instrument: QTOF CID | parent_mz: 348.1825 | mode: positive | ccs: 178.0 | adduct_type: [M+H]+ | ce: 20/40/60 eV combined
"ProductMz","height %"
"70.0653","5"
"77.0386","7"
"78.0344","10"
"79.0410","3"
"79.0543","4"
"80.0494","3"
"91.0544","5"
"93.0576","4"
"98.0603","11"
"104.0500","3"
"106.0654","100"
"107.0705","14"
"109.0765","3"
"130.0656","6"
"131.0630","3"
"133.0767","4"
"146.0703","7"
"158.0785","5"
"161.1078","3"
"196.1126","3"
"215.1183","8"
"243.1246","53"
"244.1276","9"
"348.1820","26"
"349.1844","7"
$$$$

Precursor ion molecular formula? C20H22N5O+. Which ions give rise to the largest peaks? 243.1246 C13H15N4O+, 146.0703 C8H8N3+, 130.0656 C9H8N+, 106.0654 C7H8N+, 98.0603 C5H8NO+, 78.0344 C5H4N+, 77.0386 C6H5+, 70.0653 C4H8N+. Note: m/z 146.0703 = C8H8N3+. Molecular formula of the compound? C20H21N5O. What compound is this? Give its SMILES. CC(c1cccnc1)N(C(=O)Cn1cc(-c2ccccc2)nn1)C1CC1.
